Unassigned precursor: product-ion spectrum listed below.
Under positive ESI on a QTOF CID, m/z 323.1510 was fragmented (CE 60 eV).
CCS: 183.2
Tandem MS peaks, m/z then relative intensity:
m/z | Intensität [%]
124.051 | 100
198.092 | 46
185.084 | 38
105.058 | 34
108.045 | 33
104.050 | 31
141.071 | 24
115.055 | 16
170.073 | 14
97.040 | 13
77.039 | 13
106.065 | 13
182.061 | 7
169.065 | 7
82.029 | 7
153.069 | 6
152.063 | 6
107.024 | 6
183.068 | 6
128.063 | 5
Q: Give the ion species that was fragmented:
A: [M+H]+
Q: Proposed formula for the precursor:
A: C18H19N4O2+
Q: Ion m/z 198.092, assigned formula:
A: C13H12NO+
Q: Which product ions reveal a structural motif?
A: 77.039 = phenyl
Q: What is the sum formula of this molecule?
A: C18H18N4O2
Q: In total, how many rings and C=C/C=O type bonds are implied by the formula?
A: 12
Q: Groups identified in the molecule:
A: amide, benzene ring, pyrazole
Q: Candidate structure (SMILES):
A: CN(C(=O)c1cnn(C)c1N)c1ccc(Oc2ccccc2)cc1
